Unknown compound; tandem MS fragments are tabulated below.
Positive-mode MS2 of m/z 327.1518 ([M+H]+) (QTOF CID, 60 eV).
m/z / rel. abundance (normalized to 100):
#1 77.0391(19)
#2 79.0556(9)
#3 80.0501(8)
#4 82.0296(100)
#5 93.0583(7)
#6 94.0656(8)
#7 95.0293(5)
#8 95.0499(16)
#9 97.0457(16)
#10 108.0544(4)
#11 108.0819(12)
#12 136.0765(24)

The [M+H]+ assignment implies a neutral mass of 327.1518 - 1.0073 = 326.1445 Da.
Mass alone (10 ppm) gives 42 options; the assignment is C16H20F2N2O3, error +1.0 ppm, RDBE 7.
Working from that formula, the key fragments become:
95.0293 C6H4F+, loss of C10H17FN2O3
94.0656 C6H8N+, loss of C10H13F2NO3
77.0391 C6H5+, loss of C10H16F2N2O3
What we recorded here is N-{6,6-difluorobicyclo[3.1.0]hexan-3-yl}-4-(3-methyl-1,2-oxazol-5-yl)oxane-4-carboxamide, with formula C16H20F2N2O3 and SMILES N(C(=O)C1(c2cc(C)no2)CCOCC1)C1CC2C(C1)C2(F)F.
